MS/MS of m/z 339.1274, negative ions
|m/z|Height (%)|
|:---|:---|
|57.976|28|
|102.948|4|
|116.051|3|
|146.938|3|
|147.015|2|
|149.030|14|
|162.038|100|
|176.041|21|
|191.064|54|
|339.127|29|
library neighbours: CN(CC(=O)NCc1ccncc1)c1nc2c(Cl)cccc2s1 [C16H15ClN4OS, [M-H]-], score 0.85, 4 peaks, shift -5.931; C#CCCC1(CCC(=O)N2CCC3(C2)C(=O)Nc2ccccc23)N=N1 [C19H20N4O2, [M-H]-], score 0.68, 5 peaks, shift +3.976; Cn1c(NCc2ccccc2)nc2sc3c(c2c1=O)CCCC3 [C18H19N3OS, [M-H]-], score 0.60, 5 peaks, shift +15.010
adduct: [M-H]-
formula: C18H20N4OS
fragments: 191.064 C10H11N2S-; 176.041 C9H8N2S-; 162.038 C9H8NS-
groups: amide, benzene ring, pyridine, thiazole
smiles: Cc1ccc(C)c2sc(N(C)CC(=O)NCc3cccnc3)nc12
instrument: Orbitrap ID-X, MSn scans merged into one pseudo-MS2
collision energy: NCE 20/30/40/60 merged
